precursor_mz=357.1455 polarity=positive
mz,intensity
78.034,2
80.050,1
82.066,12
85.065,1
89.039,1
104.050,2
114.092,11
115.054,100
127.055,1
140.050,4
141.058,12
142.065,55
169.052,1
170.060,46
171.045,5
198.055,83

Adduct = [M+H]+
Formula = C19H20N2O5
Smiles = O(C)CC1(C(=O)O)CCCN1C(=O)c1ncccc1Oc1ccccc1
Instrument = Bruker timsTOF Pro 2
Collision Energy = 60 eV
Ccs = 179.5
